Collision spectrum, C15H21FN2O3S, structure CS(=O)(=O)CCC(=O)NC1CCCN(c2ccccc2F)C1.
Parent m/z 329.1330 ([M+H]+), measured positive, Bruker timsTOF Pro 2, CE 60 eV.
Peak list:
84.0819 (36, C5H10N+), 95.0299 (29, C6H4F+), 122.0408 (100, C7H5FN+), 124.0566 (25, C7H7FN+), 136.0563 (41, C8H7FN+), 138.0920 (21), 150.0721 (27, C9H9FN+), 178.1038 (38, C11H13FN+)
CCS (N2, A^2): 172.7
